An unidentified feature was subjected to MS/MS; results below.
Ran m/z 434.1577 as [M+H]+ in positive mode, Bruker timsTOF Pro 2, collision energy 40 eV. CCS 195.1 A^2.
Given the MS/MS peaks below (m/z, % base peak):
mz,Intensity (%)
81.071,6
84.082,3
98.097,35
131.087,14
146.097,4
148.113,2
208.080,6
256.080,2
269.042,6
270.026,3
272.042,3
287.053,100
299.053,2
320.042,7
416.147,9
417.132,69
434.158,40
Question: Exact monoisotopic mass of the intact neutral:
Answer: 433.1494
Question: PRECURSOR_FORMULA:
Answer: C21H28N3O3S2+
Question: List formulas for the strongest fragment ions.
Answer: 417.132 C21H25N2O3S2+; 131.087 C10H11+; 98.097 C6H12N+
Question: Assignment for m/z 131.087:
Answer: C10H11+
Question: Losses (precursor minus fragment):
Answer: H3N (ammonia) to 417.132
Question: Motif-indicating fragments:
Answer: 84.082 = tetrahydropyridinium (piperidine type)
Question: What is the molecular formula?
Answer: C21H27N3O3S2
Question: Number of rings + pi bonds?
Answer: 10
Question: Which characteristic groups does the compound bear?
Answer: amide, secondary amine, sulfonamide, benzene ring, piperidine, thiophene
Question: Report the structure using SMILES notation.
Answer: CC1c2ccccc2CCN1S(=O)(=O)c1ccsc1C(=O)NCC1CCCCN1
